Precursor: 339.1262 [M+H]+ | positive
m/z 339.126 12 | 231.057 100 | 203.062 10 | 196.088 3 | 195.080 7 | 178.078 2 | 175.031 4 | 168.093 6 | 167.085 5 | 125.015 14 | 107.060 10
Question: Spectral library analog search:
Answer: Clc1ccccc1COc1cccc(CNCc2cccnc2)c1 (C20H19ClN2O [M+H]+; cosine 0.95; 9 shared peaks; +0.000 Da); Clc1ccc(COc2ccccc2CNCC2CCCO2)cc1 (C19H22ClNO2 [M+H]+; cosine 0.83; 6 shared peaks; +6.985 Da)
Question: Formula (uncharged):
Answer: C20H19ClN2O
Question: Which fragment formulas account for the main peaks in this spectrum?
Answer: 231.057 C14H12ClO+; 203.062 C13H12Cl+; 195.080 C14H11O+; 125.015 C7H6Cl+; 107.060 C6H7N2+
Question: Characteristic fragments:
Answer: 125.015 = chlorobenzyl
Question: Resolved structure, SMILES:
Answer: Clc1ccc(COc2cccc(CNCc3ccccn3)c2)cc1
Question: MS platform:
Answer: Orbitrap ID-X
Question: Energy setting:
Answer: 30% (normalized)
